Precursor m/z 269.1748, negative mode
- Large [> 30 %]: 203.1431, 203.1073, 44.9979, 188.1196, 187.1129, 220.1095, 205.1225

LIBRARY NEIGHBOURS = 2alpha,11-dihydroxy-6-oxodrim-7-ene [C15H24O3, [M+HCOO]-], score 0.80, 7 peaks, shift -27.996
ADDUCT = [M-H]-
FORMULA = C15H26O4
NP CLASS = Terpenoids > Sesquiterpenoids
SMILES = CC1(C)CCCC2(C)C1C(O)C=C(CO)C2(O)CO
NAME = 12-Hydroxy-6-epi-albrassitriol
INSTRUMENT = Orbitrap ID-X
COLLISION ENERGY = 60% (normalized)
